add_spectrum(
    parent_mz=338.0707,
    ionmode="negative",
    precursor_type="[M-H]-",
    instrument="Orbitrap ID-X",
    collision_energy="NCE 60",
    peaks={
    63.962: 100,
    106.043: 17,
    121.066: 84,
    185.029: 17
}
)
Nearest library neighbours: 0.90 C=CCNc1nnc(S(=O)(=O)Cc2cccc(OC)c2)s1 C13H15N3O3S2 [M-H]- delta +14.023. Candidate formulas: C9H16F3NO9 (+0.8 ppm), C15H17NO6S (+0.9 ppm), C9H16ClFN7O2P (+1.2 ppm), C18H14ClN3O2 (+1.5 ppm), C14H7F2N9 (-3.7 ppm); 46 CHNOPSFCl formulas within 5 ppm. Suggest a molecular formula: C15H17NO6S. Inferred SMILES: COc1ccc(S(=O)(=O)N(C)Cc2ccco2)c(CC(=O)O)c1.
